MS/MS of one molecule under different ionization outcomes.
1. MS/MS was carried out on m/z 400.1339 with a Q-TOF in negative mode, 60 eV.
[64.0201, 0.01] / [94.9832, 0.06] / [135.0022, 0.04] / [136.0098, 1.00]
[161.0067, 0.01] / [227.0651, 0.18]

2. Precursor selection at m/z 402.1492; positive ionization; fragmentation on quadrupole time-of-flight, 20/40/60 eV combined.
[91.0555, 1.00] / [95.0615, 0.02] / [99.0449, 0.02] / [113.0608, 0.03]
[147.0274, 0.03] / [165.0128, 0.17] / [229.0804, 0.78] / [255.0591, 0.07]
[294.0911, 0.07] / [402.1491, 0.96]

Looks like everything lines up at 401.1412 from 400.1339 as [M-H]-; 401.1419 from 402.1492 as [M+H]+ neutral.
Q: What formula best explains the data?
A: C20H23N3O4S
Q: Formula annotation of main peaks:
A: from the [M+H]+ precursor, 294.0911 C13H16N3O3S+, 255.0591 C14H11N2OS+, 229.0804 C13H13N2S+, 165.0128 C7H5N2OS+, 91.0555 C7H7+
Q: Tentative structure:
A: COCC(C)(CC(=O)O)NC(=O)c1cc2c(C)nn(Cc3ccccc3)c2s1
Q: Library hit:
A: 3-({1-benzyl-3-methyl-1H-thieno[2,3-c]pyrazol-5-yl}formamido)-4-methoxy-3-methylbutanoic acid
